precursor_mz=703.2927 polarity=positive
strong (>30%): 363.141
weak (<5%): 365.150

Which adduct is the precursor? [2M+Na]+
Best-fit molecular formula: C16H19F3N4O
MS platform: Bruker timsTOF Pro 2
Collision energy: 40 eV
CCS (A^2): 263.6
